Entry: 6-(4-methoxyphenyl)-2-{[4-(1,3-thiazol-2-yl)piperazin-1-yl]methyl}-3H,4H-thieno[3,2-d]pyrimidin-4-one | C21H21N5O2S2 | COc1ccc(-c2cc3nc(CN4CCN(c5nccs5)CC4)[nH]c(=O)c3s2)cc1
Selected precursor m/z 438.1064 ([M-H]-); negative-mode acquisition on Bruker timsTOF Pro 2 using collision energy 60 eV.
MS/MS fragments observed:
+++ (> 30 %) at m/z 256.033.
++ (5–30 %) at m/z 296.051 [C15H10N3O2S-] 228.034 282.033 [C14H8N3O2S-] 228.039 255.022 311.078 282.028.
+ (≤ 5 %) at m/z 281.025 270.045 298.064 [C15H12N3O2S-] 213.025.
Ion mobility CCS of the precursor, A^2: 218.1
